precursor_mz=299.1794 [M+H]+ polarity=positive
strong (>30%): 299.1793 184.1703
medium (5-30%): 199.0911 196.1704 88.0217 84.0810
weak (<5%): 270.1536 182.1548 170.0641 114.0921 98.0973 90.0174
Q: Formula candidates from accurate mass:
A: C8H26N8S2 (-0.2 ppm), C15H26N2O2S (+2.1 ppm), C10H21F3N6O (-2.6 ppm), C16H27O3P (+7.9 ppm); 19 CHNOPSFCl formulas within 10 ppm
Q: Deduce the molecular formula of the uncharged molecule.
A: C15H26N2O2S
Q: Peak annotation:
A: 199.0911 C9H15N2OS+; 196.1704 C12H22NO+; 184.1703 C11H22NO+; 182.1548 C11H20NO+; 88.0217 C3H6NS+; 84.0810 C5H10N+
Q: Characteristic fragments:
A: 84.0810 = tetrahydropyridinium (piperidine type)
Q: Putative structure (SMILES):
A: O=C(C1CSCN1)N1CCC(OCC2CCCC2)CC1
Q: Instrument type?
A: Bruker timsTOF Pro 2
Q: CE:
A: 20 eV
Q: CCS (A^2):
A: 179.2
